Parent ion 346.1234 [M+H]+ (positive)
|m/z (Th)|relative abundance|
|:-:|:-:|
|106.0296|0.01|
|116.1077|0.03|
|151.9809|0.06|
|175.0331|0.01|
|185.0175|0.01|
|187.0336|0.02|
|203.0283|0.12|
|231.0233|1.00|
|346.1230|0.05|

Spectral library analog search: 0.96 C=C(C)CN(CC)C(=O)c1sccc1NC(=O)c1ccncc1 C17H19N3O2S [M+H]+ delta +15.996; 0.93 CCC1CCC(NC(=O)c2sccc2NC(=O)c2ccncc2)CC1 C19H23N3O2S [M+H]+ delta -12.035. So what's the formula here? C17H19N3O3S. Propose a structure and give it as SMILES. CC1CN(C(=O)c2sccc2NC(=O)c2ccncc2)CC(C)O1. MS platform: Bruker timsTOF Pro 2. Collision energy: 20/40/60 eV combined. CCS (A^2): 191.0.
